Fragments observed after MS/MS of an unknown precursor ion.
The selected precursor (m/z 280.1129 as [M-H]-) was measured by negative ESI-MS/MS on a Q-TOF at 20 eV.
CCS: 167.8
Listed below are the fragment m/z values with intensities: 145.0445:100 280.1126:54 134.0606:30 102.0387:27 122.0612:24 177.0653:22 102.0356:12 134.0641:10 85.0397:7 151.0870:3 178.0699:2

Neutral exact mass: 281.1198. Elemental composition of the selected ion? C13H18N3O2S-. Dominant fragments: 177.0653 C9H9N2O2-; 145.0445 C5H9N2OS-; 134.0606 C8H8NO-; 122.0612 C7H8NO-; 102.0387 C4H8NS-. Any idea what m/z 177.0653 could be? C9H9N2O2-. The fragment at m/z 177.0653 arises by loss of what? C4H9NS. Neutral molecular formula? C13H19N3O2S. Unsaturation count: 6. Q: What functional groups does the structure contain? urea, thioether, pyridine. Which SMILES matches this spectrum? Cc1cc(C)c(CNC(=O)N2CCSCC2)c(=O)[nH]1.
